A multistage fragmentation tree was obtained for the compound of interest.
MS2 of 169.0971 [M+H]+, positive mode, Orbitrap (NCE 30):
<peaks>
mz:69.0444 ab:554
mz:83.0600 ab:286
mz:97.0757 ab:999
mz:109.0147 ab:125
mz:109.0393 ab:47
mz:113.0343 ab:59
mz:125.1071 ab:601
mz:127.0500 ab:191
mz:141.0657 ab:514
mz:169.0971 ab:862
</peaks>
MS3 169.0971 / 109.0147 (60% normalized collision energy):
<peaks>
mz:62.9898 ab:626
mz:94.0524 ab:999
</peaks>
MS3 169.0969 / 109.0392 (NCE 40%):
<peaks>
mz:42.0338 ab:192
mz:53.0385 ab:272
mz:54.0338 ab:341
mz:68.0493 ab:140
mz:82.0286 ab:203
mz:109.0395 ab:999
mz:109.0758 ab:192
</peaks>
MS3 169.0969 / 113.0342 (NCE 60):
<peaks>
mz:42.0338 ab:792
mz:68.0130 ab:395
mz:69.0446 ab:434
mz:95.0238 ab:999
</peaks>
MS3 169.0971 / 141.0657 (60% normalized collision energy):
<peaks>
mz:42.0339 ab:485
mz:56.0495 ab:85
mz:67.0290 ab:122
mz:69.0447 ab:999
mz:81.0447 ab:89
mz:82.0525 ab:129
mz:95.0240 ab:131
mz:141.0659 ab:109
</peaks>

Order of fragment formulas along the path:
C8H13N2O2+, minus C3H8O gives C5H5N2O+
C8H13N2O2+, minus C4H8 gives C4H5N2O2+
C8H13N2O2+, minus C2H4 gives C6H9N2O2+
Q: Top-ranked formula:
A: C8H12N2O2
Q: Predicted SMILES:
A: CCc1c(C(=O)O)cnn1CC
Q: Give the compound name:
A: 1,5-diethyl-1H-pyrazole-4-carboxylic acid
